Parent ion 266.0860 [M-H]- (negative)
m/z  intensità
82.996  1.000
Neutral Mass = 267.0929
Candidate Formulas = C13H17NO3S (+1.4 ppm), C8H18ClN5OS (+4.6 ppm), C14H10FN5 (+4.7 ppm); 17 CHNOPSFCl formulas within 10 ppm
Formula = C13H17NO3S
Precursor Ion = C13H16NO3S-
Fragments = 82.996 C4H3S-
Smiles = O=C(NC1(CC(=O)O)CCCCC1)c1cccs1
Instrument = Bruker timsTOF Pro 2
Collision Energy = 60 eV
Ccs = 163.4
